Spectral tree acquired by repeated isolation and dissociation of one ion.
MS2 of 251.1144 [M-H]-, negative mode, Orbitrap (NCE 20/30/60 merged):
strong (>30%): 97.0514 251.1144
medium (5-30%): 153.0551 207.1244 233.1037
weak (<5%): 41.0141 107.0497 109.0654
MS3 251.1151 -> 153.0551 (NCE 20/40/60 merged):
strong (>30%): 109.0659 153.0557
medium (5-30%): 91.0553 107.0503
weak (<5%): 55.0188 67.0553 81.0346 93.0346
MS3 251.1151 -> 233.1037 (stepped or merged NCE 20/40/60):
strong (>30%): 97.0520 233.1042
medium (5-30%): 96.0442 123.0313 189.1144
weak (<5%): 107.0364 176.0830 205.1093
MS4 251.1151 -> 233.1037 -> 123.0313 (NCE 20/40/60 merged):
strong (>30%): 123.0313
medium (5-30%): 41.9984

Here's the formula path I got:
C11H15N4O3- -(C3H6N4)-> C8H9O3-
C11H15N4O3- -(H2O)-> C11H13N4O2- -(C7H10O)-> C4H3N4O-
FORMULA	C11H16N4O3
SMILES	C1CCC(C(=O)Nc2n[nH]c(C)n2)CC1C(=O)O
